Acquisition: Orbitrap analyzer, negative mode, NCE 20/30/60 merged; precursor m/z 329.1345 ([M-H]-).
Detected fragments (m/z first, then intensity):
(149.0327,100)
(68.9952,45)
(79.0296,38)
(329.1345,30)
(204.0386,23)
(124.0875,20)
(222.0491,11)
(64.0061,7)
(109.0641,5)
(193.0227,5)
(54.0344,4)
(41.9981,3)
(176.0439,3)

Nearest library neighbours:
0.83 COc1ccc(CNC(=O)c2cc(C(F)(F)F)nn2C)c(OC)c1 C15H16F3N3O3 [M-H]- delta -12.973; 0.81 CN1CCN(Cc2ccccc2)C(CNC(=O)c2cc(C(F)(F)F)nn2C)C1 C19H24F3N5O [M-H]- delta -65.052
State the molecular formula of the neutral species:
C13H17F3N6O
Do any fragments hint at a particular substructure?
41.9981 = cyanate
functional_groups:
urea, pyrazole, trifluoromethyl
Report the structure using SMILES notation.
CCc1nn(C)cc1NC(=O)NCc1cc(C(F)(F)F)nn1C
